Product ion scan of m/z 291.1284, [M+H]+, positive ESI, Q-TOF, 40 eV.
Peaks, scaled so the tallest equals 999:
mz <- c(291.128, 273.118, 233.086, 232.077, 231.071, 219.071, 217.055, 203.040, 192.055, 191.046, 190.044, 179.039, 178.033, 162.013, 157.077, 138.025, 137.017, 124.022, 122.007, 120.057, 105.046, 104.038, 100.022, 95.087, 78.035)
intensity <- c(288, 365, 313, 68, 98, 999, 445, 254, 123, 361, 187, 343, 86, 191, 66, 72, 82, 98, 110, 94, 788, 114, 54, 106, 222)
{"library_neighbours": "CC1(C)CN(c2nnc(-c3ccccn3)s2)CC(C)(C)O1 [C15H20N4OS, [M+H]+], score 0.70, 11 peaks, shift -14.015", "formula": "C14H18N4OS", "fragments": "273.118 C14H17N4S+; 233.086 C11H13N4S+; 219.071 C10H11N4S+; 217.055 C10H9N4S+; 203.040 C9H7N4S+; 179.039 C7H7N4S+; 162.013 C7H4N3S+; 78.035 C5H4N+", "neutral_losses": "H2O (water) to 273.118", "smiles": "CC1CN(c2nnc(-c3ccccn3)s2)CC(C)(C)O1", "name": "2,2,6-trimethyl-4-[5-(pyridin-2-yl)-1,3,4-thiadiazol-2-yl]morpholine"}
